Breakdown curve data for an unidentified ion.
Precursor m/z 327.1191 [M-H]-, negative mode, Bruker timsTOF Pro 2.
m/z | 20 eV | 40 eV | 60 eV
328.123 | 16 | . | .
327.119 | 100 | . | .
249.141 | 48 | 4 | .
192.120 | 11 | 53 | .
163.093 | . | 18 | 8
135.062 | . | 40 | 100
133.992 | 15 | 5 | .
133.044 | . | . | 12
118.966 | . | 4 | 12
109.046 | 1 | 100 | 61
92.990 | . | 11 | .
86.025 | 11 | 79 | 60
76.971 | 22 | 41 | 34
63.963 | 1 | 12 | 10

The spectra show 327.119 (C15H20FN2O3S-) as the strongest signal at low energy, with 135.062 (C9H8F-) taking its place at high energy.
1. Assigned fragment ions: 163.093 C11H12F-; 135.062 C9H8F-; 133.992 C3H4NO3S-; 133.044 C4H9N2OS-; 109.046 C7H6F-; 92.990 CH3NO2S-; 76.971 CHO2S-; 63.963 O2S-
2. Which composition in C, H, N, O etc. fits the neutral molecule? C15H21FN2O3S
3. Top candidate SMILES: CNS(=O)(=O)CC(=O)N1CCC(Cc2ccc(F)cc2)CC1
